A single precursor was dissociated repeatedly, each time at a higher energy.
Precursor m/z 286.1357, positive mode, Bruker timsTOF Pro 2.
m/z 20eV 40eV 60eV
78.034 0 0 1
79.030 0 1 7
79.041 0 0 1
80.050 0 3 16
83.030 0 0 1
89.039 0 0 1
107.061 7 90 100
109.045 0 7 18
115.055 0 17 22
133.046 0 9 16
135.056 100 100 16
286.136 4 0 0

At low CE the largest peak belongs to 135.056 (C7H7N2O+); by high CE, 107.061 (C6H7N2+) is largest.
What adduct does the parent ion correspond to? [M+H]+
Exercise: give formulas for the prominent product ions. 135.056 C7H7N2O+; 133.046 C9H6F+; 109.045 C7H6F+; 107.061 C6H7N2+
What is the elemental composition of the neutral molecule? C16H16FN3O
Identify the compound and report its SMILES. O=C(CCc1ccncn1)N1CCC1c1ccccc1F
